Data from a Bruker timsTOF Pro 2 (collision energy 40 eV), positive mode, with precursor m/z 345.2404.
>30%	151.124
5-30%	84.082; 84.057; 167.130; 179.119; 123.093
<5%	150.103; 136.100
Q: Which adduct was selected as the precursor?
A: [M+H]+
Q: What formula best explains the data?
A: C18H28N6O
Q: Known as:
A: 2-(3,5-diethyl-1-methyl-1H-pyrazol-4-yl)-1-[2-(5-methyl-1H-1,2,4-triazol-3-yl)piperidin-1-yl]ethan-1-one
Q: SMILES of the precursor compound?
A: CCc1nn(C)c(CC)c1CC(=O)N1CCCCC1c1n[nH]c(C)n1
